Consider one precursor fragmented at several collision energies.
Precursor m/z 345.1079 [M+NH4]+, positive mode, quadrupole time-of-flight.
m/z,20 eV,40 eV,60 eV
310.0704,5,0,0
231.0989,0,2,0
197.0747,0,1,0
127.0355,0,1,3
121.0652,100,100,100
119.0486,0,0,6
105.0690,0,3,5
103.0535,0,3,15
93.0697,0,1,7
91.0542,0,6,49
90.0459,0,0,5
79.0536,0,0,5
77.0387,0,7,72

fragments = 121.0652 C8H9O+; 103.0535 C8H7+; 91.0542 C7H7+; 77.0387 C6H5+
formula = C15H15F2NO3S
smiles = c1(C)cc(F)c(S(=O)(=O)NCc2cccc(CO)c2)cc1F
name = 2,5-difluoro-N-{[3-(hydroxymethyl)phenyl]methyl}-4-methylbenzene-1-sulfonamide
